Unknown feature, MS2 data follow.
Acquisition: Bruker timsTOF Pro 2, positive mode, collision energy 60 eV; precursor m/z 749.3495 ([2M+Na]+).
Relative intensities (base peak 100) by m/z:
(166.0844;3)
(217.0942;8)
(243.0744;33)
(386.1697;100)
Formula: C18H25N3O5
Smiles: O=C(NCc1cccc(NC(=O)COC)c1)N1CCC(C(=O)O)C(C)C1
